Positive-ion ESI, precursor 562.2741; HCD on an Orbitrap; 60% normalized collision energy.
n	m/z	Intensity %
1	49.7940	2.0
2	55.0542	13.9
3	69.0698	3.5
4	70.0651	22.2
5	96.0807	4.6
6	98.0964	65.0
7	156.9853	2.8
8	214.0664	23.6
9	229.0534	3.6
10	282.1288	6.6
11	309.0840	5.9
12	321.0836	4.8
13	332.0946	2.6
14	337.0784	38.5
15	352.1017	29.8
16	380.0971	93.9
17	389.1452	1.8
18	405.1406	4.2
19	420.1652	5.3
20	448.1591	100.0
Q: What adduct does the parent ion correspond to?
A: [M+H]+
Q: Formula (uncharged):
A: C27H34F3N7O3
Q: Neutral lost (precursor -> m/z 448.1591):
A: C6H14N2
Q: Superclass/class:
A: Pyrimidodiazepines
Q: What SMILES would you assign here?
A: COc1cc(C(=O)NC2CCN(C)CC2)c(F)cc1Nc1ncc2c(n1)N(C1CCCC1)CC(F)(F)C(=O)N2C
